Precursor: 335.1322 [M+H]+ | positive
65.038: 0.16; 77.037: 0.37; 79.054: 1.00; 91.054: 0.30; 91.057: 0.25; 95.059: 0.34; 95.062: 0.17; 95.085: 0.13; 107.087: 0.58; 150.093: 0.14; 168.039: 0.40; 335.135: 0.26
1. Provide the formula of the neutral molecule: C13H17F3N4O3
2. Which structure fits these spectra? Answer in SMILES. O=C(NCc1nc(C(F)(F)F)no1)NC1CCC2(CC1)COC2
3. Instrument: Bruker timsTOF Pro 2
4. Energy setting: stepped 20/40/60 eV
5. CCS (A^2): 170.7
